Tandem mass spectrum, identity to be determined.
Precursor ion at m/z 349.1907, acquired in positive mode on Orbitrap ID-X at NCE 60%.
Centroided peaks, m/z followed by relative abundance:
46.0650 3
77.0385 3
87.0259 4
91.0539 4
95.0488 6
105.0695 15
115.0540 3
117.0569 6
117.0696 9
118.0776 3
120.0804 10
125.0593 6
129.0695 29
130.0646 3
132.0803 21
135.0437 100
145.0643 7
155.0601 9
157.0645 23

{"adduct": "[M+H]+", "formula": "C22H24N2O2", "name": "(4-methoxyphenyl)(1-propyl-1,3,4,6-tetrahydro-5H-azepino[5,4,3-cd]indol-5-yl)methanone", "smiles": "n1(CCC)cc2c3c(cccc31)CN(C(=O)c1ccc(OC)cc1)CC2"}
